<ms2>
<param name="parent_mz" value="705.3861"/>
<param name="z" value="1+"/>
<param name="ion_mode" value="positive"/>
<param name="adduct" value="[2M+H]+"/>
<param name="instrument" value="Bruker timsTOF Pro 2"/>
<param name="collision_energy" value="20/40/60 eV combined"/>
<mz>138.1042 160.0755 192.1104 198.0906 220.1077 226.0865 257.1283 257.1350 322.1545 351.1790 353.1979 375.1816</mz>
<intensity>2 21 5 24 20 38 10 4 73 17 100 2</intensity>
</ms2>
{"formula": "C20H24N4O2", "smiles": "Cc1c(C2C(C(=O)N3CCCc4ccccc43)CC(=O)N2C)cnn1C"}
